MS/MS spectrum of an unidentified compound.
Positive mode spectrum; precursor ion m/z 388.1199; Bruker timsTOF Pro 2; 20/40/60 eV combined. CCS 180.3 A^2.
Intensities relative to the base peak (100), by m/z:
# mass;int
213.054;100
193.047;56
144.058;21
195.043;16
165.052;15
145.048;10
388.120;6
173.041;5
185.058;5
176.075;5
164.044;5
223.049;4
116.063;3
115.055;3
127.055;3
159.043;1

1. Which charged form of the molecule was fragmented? [M+H]+
2. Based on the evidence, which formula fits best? C18H20F3NO3S
3. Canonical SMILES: O=C(C1CC1c1ccccc1C(F)(F)F)N(C1CC1)C1CCS(=O)(=O)C1
